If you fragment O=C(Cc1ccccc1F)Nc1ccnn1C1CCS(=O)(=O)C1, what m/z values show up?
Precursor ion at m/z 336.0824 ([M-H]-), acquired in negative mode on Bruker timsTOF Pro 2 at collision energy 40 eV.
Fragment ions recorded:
High (>30%): 198.067 [C11H8N3O-], 135.025 [C8H4FO-]. Mid (5-30%): 155.061, 109.046 [C7H6F-], 108.020 [C4H2N3O-], 82.040 [C3H4N3-]. Low (<5%): 170.061, 132.046.
Collision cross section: 174.4
